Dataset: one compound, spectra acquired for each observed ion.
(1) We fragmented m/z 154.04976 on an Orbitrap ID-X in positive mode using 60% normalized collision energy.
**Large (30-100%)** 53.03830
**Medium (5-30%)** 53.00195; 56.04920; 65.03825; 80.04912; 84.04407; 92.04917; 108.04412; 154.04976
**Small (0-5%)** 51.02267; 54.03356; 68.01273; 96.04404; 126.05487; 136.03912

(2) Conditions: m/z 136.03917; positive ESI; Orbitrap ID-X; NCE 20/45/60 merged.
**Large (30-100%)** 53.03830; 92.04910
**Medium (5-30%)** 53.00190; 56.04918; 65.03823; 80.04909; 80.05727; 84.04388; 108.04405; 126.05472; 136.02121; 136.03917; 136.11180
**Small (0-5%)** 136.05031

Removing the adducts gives 153.0425 from 154.04976 as [M+H]+; 153.0425 from 136.03917 as [M+H-H2O]+.
Formula:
C7H7NO3
Note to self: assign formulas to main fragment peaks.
from the [M+H]+ precursor, 108.04412 C6H6NO+, 92.04917 C6H6N+, 80.04912 C5H6N+
Identify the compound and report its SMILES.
Cc1c[nH]cc(C(=O)O)c1=O
